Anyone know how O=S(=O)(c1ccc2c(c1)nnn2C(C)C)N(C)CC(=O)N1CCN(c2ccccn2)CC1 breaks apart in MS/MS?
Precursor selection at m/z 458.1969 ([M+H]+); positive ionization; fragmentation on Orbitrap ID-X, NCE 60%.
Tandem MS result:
high [>30%]: 224.0489 90.0338 188.0931 106.0287 | mid [5-30%]: 121.0760 95.0603 148.0756 164.1183 117.0573 162.1027 132.0808 139.0866 153.9957 | low [<5%]: 178.0976 119.0603 120.0807 182.0019 215.1294 147.0917 109.0760
